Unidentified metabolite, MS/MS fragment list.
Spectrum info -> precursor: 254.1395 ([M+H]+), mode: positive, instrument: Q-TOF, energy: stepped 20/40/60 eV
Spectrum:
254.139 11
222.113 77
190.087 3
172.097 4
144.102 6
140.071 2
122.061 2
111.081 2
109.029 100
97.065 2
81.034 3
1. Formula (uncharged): C13H19NO4
2. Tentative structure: COCC1CC(OC)CN1C(=O)c1occc1C
